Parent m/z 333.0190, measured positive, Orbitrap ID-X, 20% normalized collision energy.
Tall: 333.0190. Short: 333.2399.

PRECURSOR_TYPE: [M+H]+. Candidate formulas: C16H10Cl2N2O2 (-0.6 ppm), C11H13Cl2F3N2S (-3.4 ppm), C16H6F2O6 (-4.6 ppm), C10H14ClFO7S (-4.7 ppm), C12H2F6N4O (-4.7 ppm); 61 CHNOPSFCl formulas within 5 ppm. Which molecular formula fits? C16H10Cl2N2O2.
